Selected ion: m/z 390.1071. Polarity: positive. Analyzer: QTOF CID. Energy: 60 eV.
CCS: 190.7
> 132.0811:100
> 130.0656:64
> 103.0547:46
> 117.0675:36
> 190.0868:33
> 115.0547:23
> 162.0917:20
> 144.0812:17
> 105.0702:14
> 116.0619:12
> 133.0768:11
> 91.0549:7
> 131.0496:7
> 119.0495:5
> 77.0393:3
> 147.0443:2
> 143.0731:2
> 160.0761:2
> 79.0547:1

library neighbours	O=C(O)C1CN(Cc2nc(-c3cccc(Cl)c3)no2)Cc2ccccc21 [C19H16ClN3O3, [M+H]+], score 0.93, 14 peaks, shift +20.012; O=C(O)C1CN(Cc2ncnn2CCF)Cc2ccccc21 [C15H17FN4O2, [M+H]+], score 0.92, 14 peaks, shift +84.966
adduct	[M+H]+
formula	C19H14F3N3O3
precursor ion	C19H15F3N3O3+
name	2-{[3-(3,4,5-trifluorophenyl)-1,2,4-oxadiazol-5-yl]methyl}-1,2,3,4-tetrahydroisoquinoline-4-carboxylic acid
smiles	O=C(O)C1CN(Cc2nc(-c3cc(F)c(F)c(F)c3)no2)Cc2ccccc21
